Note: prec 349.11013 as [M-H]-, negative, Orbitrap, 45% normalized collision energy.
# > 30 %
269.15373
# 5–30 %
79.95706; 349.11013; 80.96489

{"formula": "C18H22O5S", "smiles": "CC12CCC3c4ccc(OS(=O)(=O)O)cc4CCC3C1CCC2=O", "name": "Estrone sulfate", "main_family": "Hominidae"}
